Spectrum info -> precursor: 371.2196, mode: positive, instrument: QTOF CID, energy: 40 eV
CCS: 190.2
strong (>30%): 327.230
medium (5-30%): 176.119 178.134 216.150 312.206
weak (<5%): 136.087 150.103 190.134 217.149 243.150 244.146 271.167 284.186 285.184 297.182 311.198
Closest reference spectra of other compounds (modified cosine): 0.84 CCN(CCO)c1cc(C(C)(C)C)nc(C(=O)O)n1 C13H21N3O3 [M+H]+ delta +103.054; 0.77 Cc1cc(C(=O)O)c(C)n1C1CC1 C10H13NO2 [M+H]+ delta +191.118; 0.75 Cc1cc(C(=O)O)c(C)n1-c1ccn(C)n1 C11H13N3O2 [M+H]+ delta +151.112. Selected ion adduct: [M+H]+. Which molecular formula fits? C19H26N6O2. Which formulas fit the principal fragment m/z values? 327.230 C18H27N6+, 311.198 C17H23N6+, 271.167 C14H19N6+, 216.150 C13H18N3+, 190.134 C11H16N3+, 178.134 C10H16N3+, 176.119 C10H14N3+. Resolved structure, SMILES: CC(C)(C)c1cc(N2CCC(c3nncn3C3CC3)CC2)nc(C(=O)O)n1.
